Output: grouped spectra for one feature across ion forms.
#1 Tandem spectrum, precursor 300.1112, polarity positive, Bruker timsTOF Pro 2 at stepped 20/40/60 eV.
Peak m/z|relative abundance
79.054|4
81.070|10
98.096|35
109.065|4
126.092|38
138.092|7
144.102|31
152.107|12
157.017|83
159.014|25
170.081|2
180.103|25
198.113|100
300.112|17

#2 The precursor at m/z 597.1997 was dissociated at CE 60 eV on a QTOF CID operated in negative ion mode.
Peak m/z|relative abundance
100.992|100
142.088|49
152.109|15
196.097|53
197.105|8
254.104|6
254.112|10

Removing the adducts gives 299.1039 from 300.1112 as [M+H]+, 299.1035 from 597.1997 as [2M-H]-.
FORMULA: C13H18ClN3O3
FRAGMENTS: from the [2M-H]- precursor, 152.109 C9H14NO-, 142.088 C7H12NO2-, 100.992 C3H2ClN2-
SMILES: CC1CCC(C(=O)O)CN1C(=O)CCn1cc(Cl)cn1
